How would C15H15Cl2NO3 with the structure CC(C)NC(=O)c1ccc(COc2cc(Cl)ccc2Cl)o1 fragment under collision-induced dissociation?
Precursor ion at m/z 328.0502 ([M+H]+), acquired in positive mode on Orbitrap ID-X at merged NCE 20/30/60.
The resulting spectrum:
INTENSE [30-100%]: 108.020	125.047 [C6H7NO2+]	166.086 [C9H12NO2+]	167.094 [C9H13NO2+] | MODERATE [5-30%]: 52.031 [C4H4+]	80.025	81.033 [C5H5O+]	328.050 [C15H16Cl2NO3+]
